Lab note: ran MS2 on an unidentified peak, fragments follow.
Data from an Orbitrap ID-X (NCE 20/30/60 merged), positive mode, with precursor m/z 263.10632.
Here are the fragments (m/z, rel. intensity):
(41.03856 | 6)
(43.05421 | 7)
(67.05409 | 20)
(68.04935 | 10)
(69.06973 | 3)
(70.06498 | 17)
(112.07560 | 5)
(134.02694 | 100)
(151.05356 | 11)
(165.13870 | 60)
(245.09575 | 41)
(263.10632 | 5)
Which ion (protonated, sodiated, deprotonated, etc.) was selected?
[M+H]+
Product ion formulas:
245.09575 C10H17N2O3S+, 151.05356 C4H11N2O2S+, 134.02694 C4H8NO2S+, 70.06498 C4H8N+, 67.05409 C5H7+
Which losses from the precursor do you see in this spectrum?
H2O (water) to 245.09575
Which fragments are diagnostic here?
70.06498 = pyrrolinium (proline/pyrrolidine immonium)
Provide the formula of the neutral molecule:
C10H18N2O4S
Hydrogen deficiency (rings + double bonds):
3
Functional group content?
carboxylic acid, sulfonamide, pyrrolidine
Which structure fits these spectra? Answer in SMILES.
O=C(O)C1CCC(NS(=O)(=O)N2CCCC2)C1
